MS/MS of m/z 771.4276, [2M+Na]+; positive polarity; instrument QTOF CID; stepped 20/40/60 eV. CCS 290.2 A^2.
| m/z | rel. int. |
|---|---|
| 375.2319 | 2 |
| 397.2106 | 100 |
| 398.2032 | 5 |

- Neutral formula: C21H30N2O4
- What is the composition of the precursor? C42H60N4NaO8+
